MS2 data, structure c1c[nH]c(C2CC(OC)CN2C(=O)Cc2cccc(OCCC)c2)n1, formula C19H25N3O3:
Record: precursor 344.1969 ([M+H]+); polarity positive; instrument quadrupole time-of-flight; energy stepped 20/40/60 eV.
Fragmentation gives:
{[68.0505, 0.07] <C4H6N+>;[69.0457, 0.20] <C3H5N2+>;[74.0612, 0.04] <C3H8NO+>;[77.0395, 0.04] <C6H5+>;[78.0348, 0.05] <C5H4N+>;[79.0552, 0.04] <C6H7+>;[95.0610, 0.05] <C5H7N2+>;[100.0764, 0.13] <C5H10NO+>;[107.0507, 0.22] <C7H7O+>;[119.0611, 1.00] <C7H7N2+>;[136.0880, 0.02] <C7H10N3+>;[149.0970, 0.21] <C10H13O+>;[168.1140, 0.22] <C8H14N3O+>;[250.1449, 0.08] <C14H20NO3+>;[344.1980, 0.98] <C19H26N3O3+>}
Collision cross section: 186.0
